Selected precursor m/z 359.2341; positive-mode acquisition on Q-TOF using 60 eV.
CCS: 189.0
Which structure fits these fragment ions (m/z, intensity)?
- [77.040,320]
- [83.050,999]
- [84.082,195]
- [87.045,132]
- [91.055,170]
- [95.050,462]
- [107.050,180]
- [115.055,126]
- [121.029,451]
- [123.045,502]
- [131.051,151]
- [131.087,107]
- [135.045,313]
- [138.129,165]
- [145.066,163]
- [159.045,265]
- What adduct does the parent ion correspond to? [M+H]+
- what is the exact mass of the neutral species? 358.2256
- What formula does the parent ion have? C21H31N2O3+
- Product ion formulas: 159.045 C10H7O2+; 135.045 C8H7O2+; 123.045 C7H7O2+; 121.029 C7H5O2+; 95.050 C6H7O+; 84.082 C5H10N+; 83.050 C5H7O+; 77.040 C6H5+
- Annotate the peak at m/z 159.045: C10H7O2+
- Product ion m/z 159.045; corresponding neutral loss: C11H24N2O
- Telltale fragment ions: 84.082 = tetrahydropyridinium (piperidine type), 77.040 = phenyl
- what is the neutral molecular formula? C21H30N2O3
- Rings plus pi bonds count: 8
- What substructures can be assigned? amide; tertiary amine; benzene ring; piperidine
- SMILES: c1(C(=O)NC2CCN(CC3CC3)CC2)ccccc1OCC1CCCO1
